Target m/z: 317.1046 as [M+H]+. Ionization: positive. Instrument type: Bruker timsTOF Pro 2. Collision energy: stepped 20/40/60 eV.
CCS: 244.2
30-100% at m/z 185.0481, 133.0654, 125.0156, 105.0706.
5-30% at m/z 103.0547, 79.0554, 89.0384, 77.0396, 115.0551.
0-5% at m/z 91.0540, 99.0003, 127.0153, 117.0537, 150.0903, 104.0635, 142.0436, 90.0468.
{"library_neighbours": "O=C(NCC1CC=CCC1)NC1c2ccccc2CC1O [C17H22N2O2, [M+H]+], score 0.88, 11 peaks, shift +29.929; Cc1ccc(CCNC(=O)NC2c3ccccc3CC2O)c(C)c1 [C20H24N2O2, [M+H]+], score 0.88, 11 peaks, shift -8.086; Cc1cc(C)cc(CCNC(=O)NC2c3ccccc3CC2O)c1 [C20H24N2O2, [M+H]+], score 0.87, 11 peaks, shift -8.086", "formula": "C17H17ClN2O2", "smiles": "O=C(NCc1cccc(Cl)c1)NC1c2ccccc2CC1O"}
